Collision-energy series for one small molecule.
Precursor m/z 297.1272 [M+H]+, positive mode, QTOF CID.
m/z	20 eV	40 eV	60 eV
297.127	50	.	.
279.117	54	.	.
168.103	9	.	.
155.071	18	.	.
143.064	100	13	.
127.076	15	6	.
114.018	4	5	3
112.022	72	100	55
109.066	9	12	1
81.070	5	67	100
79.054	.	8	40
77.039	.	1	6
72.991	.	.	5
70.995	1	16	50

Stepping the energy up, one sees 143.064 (C6H11N2S+) lose its lead to 81.070 (C6H9+).
Label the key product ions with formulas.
279.117 C14H19N2O2S+, 155.071 C8H11O3+, 143.064 C6H11N2S+, 127.076 C7H11O2+, 112.022 C5H6NS+, 109.066 C7H9O+, 81.070 C6H9+, 79.054 C6H7+
MolecularFormula:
C14H20N2O3S
What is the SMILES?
Cc1nc(CN(C)C(=O)C2CCCC(C(=O)O)C2)cs1
